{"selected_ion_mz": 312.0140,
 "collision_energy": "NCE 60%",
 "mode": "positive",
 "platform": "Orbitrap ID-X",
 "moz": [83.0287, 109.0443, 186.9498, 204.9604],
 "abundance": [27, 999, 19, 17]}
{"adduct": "[M+H]+", "neutral_mass": "311.0070", "formula": "C12H11BrFN3O", "precursor_ion": "C12H12BrFN3O+", "smiles": "Cn1cc(Br)c(C(=O)NCc2ccc(F)cc2)n1"}
